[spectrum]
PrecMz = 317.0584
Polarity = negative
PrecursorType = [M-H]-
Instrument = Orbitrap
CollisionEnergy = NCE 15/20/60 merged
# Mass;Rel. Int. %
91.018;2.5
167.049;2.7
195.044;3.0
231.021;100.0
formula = C17H15ClO4
fragments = 231.021 C13H8ClO2-
smiles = CC(C)(Oc1ccc(C(=O)c2ccc(Cl)cc2)cc1)C(=O)O
name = Fenofibric acid
